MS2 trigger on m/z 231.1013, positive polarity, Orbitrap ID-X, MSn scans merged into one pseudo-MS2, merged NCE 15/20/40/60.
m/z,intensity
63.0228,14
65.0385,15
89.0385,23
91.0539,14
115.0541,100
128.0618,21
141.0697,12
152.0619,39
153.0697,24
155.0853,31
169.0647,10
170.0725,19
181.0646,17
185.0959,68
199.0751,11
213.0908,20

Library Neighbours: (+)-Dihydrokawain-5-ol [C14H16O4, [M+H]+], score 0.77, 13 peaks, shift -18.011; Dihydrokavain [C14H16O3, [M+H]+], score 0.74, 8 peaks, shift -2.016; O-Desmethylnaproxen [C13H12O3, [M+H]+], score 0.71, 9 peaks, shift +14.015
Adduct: [M+H]+
Formula: C14H14O3
Fragments: 185.0959 C13H13O+; 152.0619 C12H8+; 115.0541 C9H7+
Groups: lactone, methoxy, benzene ring
Smiles: COC1=CC(=O)OC(C=Cc2ccccc2)C1
Name: Kawain
